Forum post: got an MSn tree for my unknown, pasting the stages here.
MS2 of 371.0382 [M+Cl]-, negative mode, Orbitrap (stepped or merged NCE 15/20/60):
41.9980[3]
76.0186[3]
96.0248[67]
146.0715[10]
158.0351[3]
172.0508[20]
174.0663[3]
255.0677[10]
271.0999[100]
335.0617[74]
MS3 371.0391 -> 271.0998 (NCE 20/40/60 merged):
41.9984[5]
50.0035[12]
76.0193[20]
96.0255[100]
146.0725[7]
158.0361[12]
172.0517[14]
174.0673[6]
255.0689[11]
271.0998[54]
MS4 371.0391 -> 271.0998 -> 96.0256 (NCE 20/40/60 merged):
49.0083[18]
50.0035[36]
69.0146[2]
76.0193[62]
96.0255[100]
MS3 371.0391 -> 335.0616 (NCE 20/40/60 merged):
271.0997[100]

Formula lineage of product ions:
C14H13ClFN4O3S- -(ClHO2S)-> C14H12FN4O- -(C9H9N3O)-> C5H3FN-
C14H13ClFN4O3S- -(ClH)-> C14H12FN4O3S-
{"formula": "C14H13FN4O3S", "smiles": "CN1c2ccc(NC(=O)c3cncc(F)c3)cc2N(C)S1(=O)=O"}
